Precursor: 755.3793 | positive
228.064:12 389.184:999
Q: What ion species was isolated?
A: [2M+Na]+
Q: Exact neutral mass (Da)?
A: 366.1943
Q: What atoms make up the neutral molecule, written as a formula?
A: C22H26N2O3
Q: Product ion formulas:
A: 389.184 C22H26N2NaO3+
Q: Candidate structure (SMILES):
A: CN(C)C(=O)COc1ccccc1C(=O)NCC1CCCc2ccccc21
Q: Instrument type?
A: Bruker timsTOF Pro 2
Q: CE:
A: stepped 20/40/60 eV
Q: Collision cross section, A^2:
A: 274.1
